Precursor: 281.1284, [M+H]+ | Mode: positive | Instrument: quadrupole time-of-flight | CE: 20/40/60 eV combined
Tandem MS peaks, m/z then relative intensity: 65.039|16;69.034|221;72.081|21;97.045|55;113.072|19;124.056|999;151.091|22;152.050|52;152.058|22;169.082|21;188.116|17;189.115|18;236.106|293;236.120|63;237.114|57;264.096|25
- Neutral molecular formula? C14H17FN2O3
- What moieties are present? amide, benzene ring, aryl fluoride
- Report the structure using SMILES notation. C(=O)(NC(C(N)=O)c1ccc(F)cc1)C1CCOC1C
- Any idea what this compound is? 2-(4-fluorophenyl)-2-[(2-methyloxolan-3-yl)formamido]acetamide
